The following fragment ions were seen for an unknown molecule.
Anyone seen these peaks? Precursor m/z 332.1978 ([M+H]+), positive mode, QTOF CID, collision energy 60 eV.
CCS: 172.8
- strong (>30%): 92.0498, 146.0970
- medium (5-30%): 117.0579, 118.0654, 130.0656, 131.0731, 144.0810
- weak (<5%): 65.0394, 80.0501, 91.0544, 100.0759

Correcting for [M+H]+, the parent compound comes out at 332.1978 - 1.0073 = 331.1905 Da.
My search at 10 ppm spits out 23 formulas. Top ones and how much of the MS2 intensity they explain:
C18H25N3O3 +2.8 ppm, 99%
C16H22FN7 -4.7 ppm, 98%
C23H25NO -9.3 ppm, 99%
Tie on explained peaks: C18H25N3O3 vs C23H25NO. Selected C18H25N3O3 at +2.8 ppm, RDBE 8.
Subformula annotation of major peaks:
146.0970 C10H12N+, loss of C8H14N2O3
144.0810 C10H10N+, loss of C8H16N2O3
131.0731 C9H9N+, loss of C9H17N2O3
130.0656 C9H8N+, loss of C9H18N2O3
118.0654 C8H8N+, loss of C10H18N2O3
117.0579 C8H7N+, loss of C10H19N2O3
92.0498 C6H6N+, loss of C12H20N2O3
All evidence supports C18H25N3O3 with the connectivity c1ccncc1C1(C(=O)N2CCOC(CNC(C)=O)C2)CCCC1.
